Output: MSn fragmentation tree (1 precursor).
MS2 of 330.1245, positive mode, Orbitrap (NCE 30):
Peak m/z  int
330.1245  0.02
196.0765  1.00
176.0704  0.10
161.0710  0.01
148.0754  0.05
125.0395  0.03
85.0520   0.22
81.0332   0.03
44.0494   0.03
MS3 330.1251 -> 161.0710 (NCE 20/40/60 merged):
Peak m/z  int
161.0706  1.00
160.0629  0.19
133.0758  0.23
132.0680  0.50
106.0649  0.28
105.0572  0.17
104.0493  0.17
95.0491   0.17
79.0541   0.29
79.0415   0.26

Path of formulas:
C17H17FN3O3+ -(C8H8FNO2)-> C9H9N2O+
{"adduct": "[M+H]+", "formula": "C17H16FN3O3", "smiles": "O=C(COc1ccccc1F)NCCn1cc(-c2ccoc2)cn1"}
